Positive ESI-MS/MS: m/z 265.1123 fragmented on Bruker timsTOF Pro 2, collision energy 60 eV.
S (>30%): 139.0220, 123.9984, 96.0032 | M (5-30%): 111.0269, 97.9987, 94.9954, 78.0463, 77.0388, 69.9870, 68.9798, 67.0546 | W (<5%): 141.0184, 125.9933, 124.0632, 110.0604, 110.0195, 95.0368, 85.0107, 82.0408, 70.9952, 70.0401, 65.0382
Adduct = [M+H]+
Neutral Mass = 264.1045
Precursor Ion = C12H17N4OS+
Fragments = 139.0220 C7H7OS+, 111.0269 C6H7S+, 96.0032 C5H4S+
Formula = C12H16N4OS
Rdbe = 7
Groups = amide, thiophene
Smiles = CCc1ccc(C(=O)NCc2nncn2CC)s1
Name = 5-ethyl-N-[(4-ethyl-4H-1,2,4-triazol-3-yl)methyl]thiophene-2-carboxamide
